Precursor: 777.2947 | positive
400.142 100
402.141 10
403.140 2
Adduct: [2M+Na]+
Formula: C17H23N5O3S
Precursor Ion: C34H46N10NaO6S2+
Instrument: Bruker timsTOF Pro 2
Collision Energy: stepped 20/40/60 eV
Ccs: 264.0
